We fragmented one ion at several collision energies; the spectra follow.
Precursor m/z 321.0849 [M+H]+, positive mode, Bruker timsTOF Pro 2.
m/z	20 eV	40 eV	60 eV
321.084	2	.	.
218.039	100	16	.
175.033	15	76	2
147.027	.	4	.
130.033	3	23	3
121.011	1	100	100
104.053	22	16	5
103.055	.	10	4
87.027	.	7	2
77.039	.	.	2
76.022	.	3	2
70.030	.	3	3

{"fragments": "218.039 C10H8N3OS+, 175.033 C9H7N2S+, 130.033 C5H8NOS+, 104.053 C4H10NS+", "formula": "C14H16N4OS2", "smiles": "O=C(NCc1nnc(-c2ccccc2)s1)N1CCSCC1", "name": "N-[(5-phenyl-1,3,4-thiadiazol-2-yl)methyl]thiomorpholine-4-carboxamide"}
